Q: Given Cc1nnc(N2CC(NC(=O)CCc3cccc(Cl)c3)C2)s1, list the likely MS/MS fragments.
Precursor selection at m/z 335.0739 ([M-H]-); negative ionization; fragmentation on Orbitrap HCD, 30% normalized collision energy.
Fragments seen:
**medium [5-30%]** 41.998 74.006 114.013 140.028 165.010 182.037 208.053 262.075
**tall [30-100%]** 57.975 99.002 169.055 335.073
